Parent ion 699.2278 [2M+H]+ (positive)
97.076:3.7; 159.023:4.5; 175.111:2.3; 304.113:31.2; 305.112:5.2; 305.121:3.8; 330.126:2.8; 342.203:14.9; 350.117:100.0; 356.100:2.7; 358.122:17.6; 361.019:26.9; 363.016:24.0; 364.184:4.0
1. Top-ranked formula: C16H19N3O4S
2. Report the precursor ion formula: C32H39N6O8S2+
3. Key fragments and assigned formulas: 350.117 C16H20N3O4S+; 97.076 C5H9N2+
4. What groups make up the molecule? carboxylic acid; sulfonamide; benzene ring; pyrazole
5. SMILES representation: Cc1cccc2c1CCN(S(=O)(=O)c1cnn(C)c1C)C2C(=O)O
6. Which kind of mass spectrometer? Bruker timsTOF Pro 2
7. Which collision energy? stepped 20/40/60 eV
8. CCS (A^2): 251.0
